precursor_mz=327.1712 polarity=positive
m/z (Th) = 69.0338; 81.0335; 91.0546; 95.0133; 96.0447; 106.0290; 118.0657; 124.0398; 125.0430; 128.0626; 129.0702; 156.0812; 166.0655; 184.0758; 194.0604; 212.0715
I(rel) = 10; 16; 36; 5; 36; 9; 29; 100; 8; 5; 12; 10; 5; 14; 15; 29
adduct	[M+H]+
neutral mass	326.1630
formula	C19H22N2O3
fragments	212.0715 C13H10NO2+; 194.0604 C13H8NO+; 184.0758 C12H10NO+; 124.0398 C6H6NO2+; 118.0657 C8H8N+; 96.0447 C5H6NO+; 91.0546 C7H7+; 81.0335 C5H5O+
smiles	CC(NC(=O)c1occc1CN1C(=O)Cc2ccccc21)C(C)C
name	N-(3-methylbutan-2-yl)-3-[(2-oxo-2,3-dihydro-1H-indol-1-yl)methyl]furan-2-carboxamide
instrument	Bruker timsTOF Pro 2
collision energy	60 eV
ccs	179.7
